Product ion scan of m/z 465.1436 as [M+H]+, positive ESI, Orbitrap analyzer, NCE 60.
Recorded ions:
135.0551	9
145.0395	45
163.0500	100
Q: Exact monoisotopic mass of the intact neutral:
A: 464.1364
Q: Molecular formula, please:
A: C23H21ClN6O3
Q: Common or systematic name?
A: THPP-1
Q: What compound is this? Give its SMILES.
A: COCCOc1nc(-c2ccc(Cl)nc2)nc2c1CN(C(=O)c1ncn3ccccc13)CC2
